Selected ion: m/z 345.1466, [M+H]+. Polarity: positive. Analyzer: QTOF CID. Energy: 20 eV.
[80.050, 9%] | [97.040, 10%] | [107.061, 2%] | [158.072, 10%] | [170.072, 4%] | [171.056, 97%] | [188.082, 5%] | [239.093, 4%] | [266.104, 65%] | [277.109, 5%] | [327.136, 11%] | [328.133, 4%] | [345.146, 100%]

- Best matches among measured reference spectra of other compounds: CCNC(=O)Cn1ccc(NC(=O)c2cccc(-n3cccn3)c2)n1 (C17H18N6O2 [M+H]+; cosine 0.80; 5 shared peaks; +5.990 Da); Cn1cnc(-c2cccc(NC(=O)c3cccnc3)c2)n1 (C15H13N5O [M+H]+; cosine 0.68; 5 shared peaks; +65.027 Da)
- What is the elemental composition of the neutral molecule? C19H16N6O
- Total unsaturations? 15
- Present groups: amide, benzene ring, pyridine, pyrazole
- Enter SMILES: O=C(Nc1ccn(Cc2ccncc2)n1)c1cccc(-n2cccn2)c1
